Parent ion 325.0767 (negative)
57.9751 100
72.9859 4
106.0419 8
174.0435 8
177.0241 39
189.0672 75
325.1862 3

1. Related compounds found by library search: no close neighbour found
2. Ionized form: [M-H]-
3. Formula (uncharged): C16H14N4O2S
4. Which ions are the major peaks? 177.0241 C7H5N4S-
5. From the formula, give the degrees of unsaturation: 12
6. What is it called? EiM08-38386
7. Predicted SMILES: COc1ccc(CC(=O)Nc2nnc(-c3cccnc3)s2)cc1
8. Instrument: Orbitrap ID-X
9. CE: 45% (normalized)
